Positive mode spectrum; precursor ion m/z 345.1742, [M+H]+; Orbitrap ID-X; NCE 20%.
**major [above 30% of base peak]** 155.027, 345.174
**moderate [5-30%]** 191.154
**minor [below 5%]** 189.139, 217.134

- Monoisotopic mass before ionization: 344.1671
- What's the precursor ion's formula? C18H25N4OS+
- Assign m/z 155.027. C6H7N2OS+
- What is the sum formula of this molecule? C18H24N4OS
- Substructures: amide, aniline nitrogen, benzene ring, piperazine, thiazole
- Any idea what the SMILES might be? CCNc1ncc(C(=O)N2CCN(c3ccccc3)CC2CC)s1
